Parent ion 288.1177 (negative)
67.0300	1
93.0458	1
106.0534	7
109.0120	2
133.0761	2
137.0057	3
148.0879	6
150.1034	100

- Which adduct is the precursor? [M-H]-
- Neutral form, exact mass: 289.1249
- Formulas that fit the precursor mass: C15H19N3OS (+0.3 ppm), C7H21ClFN7S (-0.7 ppm), C15H16FN3O2 (+8.0 ppm), C7H15F4N7O (-8.5 ppm); 25 CHNOPSFCl formulas within 10 ppm
- Chemical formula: C15H19N3OS
- Exercise: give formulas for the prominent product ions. 150.1034 C8H12N3-, 148.0879 C8H10N3-, 106.0534 C6H6N2-
- Structure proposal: Cc1ccc(CC(=O)N2CCCCC2c2ncc[nH]2)s1
- Which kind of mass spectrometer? Bruker timsTOF Pro 2
- Collision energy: 40 eV
- CCS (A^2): 172.2
